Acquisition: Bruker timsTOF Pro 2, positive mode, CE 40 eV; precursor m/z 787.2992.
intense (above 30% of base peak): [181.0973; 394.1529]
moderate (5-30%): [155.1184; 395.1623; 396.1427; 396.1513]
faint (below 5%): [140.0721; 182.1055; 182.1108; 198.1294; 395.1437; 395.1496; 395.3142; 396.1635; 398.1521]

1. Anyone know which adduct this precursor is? [2M+H]+
2. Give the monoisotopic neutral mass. 393.1455
3. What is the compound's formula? C19H24ClN3O4
4. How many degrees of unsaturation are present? 9
5. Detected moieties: lactam, urea, benzene ring, piperidine, aryl chloride
6. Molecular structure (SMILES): CN1CC2C(CCCN2C(=O)NCCc2cc(Cl)c3c(c2)OCCO3)C1=O
